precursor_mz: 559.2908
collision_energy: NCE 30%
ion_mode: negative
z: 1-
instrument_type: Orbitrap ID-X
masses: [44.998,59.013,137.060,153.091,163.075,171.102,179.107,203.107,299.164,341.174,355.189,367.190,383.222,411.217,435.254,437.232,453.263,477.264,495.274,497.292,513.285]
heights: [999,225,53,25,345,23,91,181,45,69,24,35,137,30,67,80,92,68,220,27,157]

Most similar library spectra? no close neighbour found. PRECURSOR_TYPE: [M+HCOO]-. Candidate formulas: C30H42O7 (-0.9 ppm), C24H43N4O6P (+1.1 ppm), C22H34F4N10 (+4.3 ppm), C26H38N6O5 (+4.3 ppm), C25H52Cl2N2S2 (-4.5 ppm); 86 CHNOPSFCl formulas within 5 ppm. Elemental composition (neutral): C30H42O7. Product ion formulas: 495.274 C30H39O6-; 203.107 C13H15O2-; 163.075 C10H11O2-. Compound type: Lipids and lipid-like molecules / Steroids and steroid derivatives. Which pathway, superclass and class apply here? Terpenoids; Triterpenoids. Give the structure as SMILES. C12(C)C(=O)CC3(C)C(C(C)(O)C(=O)C=CC(C)(C)O)C(O)CC3(C)C1CC=C1C2C=C(O)C(=O)C1(C)C. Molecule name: Cucurbitacin I. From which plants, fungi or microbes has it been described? Ecballium elaterium, Bryonia dioica, Bryonia alba and others.
